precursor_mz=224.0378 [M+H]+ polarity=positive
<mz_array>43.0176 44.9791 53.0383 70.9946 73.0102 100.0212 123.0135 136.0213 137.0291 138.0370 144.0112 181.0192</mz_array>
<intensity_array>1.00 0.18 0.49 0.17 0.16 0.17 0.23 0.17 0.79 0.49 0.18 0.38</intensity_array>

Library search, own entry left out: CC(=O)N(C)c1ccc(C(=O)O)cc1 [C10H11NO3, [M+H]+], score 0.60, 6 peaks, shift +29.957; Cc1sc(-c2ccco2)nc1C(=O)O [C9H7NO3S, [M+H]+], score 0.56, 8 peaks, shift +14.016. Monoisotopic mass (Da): 223.0303. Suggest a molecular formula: C10H9NO3S. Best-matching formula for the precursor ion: C10H10NO3S+. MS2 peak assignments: 181.0192 C8H7NO2S+; 144.0112 C5H6NO2S+; 138.0370 C7H8NS+; 137.0291 C7H7NS+; 53.0383 C4H5+. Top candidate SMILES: Cc1ccc(-c2nc(C)c(C(=O)O)s2)o1. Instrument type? Orbitrap ID-X. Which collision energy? 60% (normalized).
